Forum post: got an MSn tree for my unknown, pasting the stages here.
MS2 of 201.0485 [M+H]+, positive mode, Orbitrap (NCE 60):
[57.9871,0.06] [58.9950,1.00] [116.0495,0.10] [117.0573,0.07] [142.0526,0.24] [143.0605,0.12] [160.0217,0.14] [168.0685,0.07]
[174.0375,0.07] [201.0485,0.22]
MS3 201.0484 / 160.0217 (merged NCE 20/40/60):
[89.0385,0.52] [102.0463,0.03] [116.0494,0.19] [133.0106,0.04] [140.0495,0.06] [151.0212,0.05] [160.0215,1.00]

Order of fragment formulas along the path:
C11H9N2S+, minus C2H3N gives C9H6NS+
1. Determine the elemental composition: C11H8N2S
2. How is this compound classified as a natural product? Alkaloids / Tryptophan alkaloids / Simple indole alkaloids
3. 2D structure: c1ccc2c(-c3nccs3)c[nH]c2c1
4. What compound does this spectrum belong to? Camalexin
5. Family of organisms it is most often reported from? Brassicaceae
